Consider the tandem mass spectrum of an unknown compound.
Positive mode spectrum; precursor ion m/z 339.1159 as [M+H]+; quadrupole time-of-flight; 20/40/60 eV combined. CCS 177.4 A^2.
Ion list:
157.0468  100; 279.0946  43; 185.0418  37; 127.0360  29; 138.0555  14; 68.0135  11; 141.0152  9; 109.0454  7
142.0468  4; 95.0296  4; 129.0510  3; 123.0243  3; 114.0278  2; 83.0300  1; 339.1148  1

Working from [M+H]+: M = 339.1159 - 1.0073 = 338.1086 Da.
Even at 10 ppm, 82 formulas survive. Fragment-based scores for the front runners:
C9H16F2N8O2S +0.4 ppm, 100%
C13H17F3N2O5 -1.0 ppm, 100%
C16H16F2N2O4 +2.4 ppm, 100%
C12H15FN8OS +3.7 ppm, 100%
C14H13F3N6O -4.9 ppm, 100%
Equal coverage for C16H16F2N2O4 and C13H17F3N2O5 in the MS/MS; the formula we report is C16H16F2N2O4 (+2.4 ppm, RDBE 9).
The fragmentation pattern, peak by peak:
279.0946 C14H13F2N2O2+, loss of C2H4O2
185.0418 C9H7F2O2+, loss of C7H10N2O2
157.0468 C8H7F2O+, loss of C8H10N2O3
138.0555 C7H8NO2+, loss of C9H9F2NO2
127.0360 C7H5F2+, loss of C9H12N2O4
Assigned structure COC(=O)C(NC(=O)c1cc(C(C)C)no1)c1ccc(F)cc1F; molecular formula C16H16F2N2O4.
